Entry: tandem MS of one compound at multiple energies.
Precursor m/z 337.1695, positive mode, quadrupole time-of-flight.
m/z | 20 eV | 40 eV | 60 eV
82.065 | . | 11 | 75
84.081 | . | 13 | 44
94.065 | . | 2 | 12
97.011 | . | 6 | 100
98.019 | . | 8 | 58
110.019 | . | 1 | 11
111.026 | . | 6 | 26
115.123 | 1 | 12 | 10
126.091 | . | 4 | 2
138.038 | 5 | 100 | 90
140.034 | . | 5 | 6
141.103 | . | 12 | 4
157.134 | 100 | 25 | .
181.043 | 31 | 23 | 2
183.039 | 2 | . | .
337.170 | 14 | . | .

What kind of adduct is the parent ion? [M+H]+
Q: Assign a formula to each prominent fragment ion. 181.043 C8H9N2OS+; 157.134 C8H17N2O+; 141.103 C7H13N2O+; 138.038 C7H8NS+; 115.123 C6H15N2+; 110.019 C6H6S+; 94.065 C6H8N+; 84.081 C5H10N+
What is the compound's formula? C16H24N4O2S
Enter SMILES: CC(=O)N1CCC(CN(C)C(=O)NCc2nc(C3CC3)cs2)C1
